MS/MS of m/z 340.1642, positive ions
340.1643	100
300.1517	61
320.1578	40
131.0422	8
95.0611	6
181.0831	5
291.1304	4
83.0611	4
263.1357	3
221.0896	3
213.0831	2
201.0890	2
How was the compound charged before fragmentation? [M+H]+. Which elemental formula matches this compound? C17H20F3N3O. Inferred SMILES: CCC(Cc1ccc(C(F)(F)F)cc1)C(=O)NCc1ccnn1C. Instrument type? Bruker timsTOF Pro 2. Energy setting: 20 eV. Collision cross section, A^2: 168.8.
